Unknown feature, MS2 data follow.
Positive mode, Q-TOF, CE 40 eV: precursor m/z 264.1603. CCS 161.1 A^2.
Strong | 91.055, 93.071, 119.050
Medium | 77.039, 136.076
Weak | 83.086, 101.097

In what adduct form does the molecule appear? [M+H]+
What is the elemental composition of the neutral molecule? C15H21NO3
In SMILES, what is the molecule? Cc1cccc(C(=O)NC(C)(C)C(C)(C)C(=O)O)c1
